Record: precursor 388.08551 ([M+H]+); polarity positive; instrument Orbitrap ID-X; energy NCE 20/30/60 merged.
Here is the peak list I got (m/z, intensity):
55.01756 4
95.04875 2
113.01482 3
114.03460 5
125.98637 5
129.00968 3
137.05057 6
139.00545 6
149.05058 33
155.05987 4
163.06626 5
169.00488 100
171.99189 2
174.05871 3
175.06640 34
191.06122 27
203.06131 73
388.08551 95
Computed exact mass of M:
387.0786
Parent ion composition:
C19H16ClFN3O3+
Which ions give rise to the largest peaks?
203.06131 C11H8FN2O+, 191.06122 C10H8FN2O+, 175.06640 C10H8FN2+, 169.00488 C8H6ClO2+, 149.05058 C8H6FN2+
Determine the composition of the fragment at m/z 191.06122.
C10H8FN2O+
Which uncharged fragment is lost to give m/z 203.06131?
C8H8ClNO2
Formula:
C19H15ClFN3O3
Unsaturation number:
13
Which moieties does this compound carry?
amide, methoxy, benzene ring, pyridine, pyrimidine, aryl fluoride, aryl chloride
SMILES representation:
COc1ccc(Cl)cc1C(=O)N1CCc2nc3ccc(F)cn3c(=O)c2C1
